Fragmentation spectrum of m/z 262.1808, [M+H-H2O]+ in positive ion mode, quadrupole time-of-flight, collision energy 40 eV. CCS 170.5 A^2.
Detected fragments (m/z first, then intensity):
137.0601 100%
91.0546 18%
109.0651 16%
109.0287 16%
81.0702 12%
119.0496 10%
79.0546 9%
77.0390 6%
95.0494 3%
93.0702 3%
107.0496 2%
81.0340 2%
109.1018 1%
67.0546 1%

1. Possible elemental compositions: C9H25N7OS (-0.1 ppm), C16H25NO3 (+2.3 ppm), C14H27F2NS (+3.1 ppm), C10H26N5O2P (+6.0 ppm), C9H22FN7O2 (+7.8 ppm); 9 CHNOPSFCl formulas within 10 ppm
2. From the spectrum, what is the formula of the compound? C16H25NO3
3. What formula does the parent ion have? C16H24NO2+
4. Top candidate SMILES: CC(C)c1ccoc1C(=O)NCC1(O)CCCC1(C)C
